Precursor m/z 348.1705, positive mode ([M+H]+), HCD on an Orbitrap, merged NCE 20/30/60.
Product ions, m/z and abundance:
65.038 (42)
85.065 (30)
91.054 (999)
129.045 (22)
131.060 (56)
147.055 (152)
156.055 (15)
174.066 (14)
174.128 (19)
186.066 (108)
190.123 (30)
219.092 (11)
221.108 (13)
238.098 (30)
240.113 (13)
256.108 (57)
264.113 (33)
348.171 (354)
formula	C21H21N3O2
smiles	n1ccc2cccnc2c1C(=O)N(Cc1ccccc1)CC1CCCO1
